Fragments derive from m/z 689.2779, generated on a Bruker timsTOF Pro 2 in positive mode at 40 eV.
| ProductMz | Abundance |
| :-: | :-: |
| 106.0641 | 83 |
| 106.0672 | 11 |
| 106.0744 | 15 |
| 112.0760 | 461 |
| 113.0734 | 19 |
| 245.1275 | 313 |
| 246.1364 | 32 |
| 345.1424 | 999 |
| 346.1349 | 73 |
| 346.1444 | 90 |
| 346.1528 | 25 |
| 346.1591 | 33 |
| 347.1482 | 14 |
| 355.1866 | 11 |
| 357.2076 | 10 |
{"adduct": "[2M+H]+", "neutral_mass": "344.1348", "formula": "C16H19F3N2O3", "fragments": "345.1424 C16H20F3N2O3+, 112.0760 C6H10NO+, 106.0641 C7H8N+", "smiles": "CN1C(=O)CCCC1C(=O)Nc1ccc(COCC(F)(F)F)cc1"}
